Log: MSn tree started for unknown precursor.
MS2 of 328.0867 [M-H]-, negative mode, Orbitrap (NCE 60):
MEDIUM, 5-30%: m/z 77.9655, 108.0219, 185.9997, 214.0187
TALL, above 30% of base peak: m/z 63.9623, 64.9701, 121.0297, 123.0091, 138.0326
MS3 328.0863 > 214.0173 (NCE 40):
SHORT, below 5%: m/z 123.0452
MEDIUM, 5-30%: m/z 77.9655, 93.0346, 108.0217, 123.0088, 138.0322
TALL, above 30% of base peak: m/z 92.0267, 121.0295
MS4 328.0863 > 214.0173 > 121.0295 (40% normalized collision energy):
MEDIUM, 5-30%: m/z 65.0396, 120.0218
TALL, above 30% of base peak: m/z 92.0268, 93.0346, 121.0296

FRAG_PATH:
C14H18NO6S- -(C6H10O2)-> C8H8NO4S- -(CH3NO2S)-> C7H5O2-
{"formula": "C14H19NO6S", "smiles": "COc1ccc(S(=O)(=O)N2CCC(C(=O)O)CC2)c(OC)c1"}
